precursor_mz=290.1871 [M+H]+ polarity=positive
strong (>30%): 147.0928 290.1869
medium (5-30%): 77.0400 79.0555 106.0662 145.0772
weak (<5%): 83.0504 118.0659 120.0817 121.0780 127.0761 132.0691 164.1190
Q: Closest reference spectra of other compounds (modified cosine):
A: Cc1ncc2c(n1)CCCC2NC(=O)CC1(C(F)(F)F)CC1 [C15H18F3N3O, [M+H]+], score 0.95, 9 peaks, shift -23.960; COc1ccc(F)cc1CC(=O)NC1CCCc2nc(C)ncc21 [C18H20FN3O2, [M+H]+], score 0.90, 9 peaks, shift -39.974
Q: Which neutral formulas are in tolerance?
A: C9H23N9S (+0.4 ppm), C16H23N3O2 (+2.8 ppm), C15H28ClNO2 (-3.6 ppm), C11H23F4N3O (+7.3 ppm), C9H20FN9O (+8.1 ppm); 10 CHNOPSFCl formulas within 10 ppm
Q: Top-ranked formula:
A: C16H23N3O2
Q: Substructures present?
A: amide; pyrimidine
Q: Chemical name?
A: N-(2-methyl-5,6,7,8-tetrahydroquinazolin-5-yl)-2-(oxan-4-yl)acetamide
Q: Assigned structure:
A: Cc1ncc2c(n1)CCCC2NC(=O)CC1CCOCC1
Q: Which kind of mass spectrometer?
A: Bruker timsTOF Pro 2
Q: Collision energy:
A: 20/40/60 eV combined
Q: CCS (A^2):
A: 173.8
